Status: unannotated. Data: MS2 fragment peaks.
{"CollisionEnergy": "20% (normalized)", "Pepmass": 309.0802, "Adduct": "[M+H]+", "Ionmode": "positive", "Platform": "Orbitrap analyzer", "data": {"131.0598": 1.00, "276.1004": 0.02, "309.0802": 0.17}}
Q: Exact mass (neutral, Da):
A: 308.0732
Q: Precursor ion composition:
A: C16H13N4OS+
Q: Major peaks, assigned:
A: 131.0598 C8H7N2+
Q: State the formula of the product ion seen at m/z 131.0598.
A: C8H7N2+
Q: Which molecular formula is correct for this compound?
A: C16H12N4OS
Q: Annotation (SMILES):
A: O=c1nc(SCc2nc3ccccc3[nH]2)[nH]c2ccccc12
